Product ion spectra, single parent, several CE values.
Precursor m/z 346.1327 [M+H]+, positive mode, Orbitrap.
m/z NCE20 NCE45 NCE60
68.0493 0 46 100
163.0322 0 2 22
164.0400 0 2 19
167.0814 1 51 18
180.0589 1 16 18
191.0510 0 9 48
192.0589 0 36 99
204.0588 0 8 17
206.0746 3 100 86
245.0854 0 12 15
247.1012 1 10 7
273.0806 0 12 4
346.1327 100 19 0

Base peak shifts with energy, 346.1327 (C16H20N5O2S+) first, then 68.0493 (C4H6N+) at the top of the ramp.
1. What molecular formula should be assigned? C16H19N5O2S
2. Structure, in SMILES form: CCc1cc2c(N3CCN4C(=O)N(CC)C(=O)C4C3)ncnc2s1
